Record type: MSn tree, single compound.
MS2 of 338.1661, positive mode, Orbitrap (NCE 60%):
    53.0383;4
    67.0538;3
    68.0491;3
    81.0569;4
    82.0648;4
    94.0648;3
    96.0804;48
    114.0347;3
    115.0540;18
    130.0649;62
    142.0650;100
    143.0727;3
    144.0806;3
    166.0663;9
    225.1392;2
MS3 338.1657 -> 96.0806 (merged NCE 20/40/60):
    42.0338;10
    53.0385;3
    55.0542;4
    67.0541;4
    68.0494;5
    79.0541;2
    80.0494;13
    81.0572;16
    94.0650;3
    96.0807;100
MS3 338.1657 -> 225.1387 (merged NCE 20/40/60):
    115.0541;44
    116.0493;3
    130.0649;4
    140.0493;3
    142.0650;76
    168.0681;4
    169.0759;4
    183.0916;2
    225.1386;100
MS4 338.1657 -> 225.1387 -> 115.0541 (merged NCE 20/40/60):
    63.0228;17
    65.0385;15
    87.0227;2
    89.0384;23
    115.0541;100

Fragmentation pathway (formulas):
C20H21FN3O+ -(C14H11FN2O)-> C6H10N+
C20H21FN3O+ -(C5H4FNO)-> C15H17N2+
1. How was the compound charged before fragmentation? [M+H]+
2. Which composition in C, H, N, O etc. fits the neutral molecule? C20H20FN3O
3. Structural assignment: Fc1ccc(OCC2CCN(Cc3ccnc4ccccc34)C2)nc1
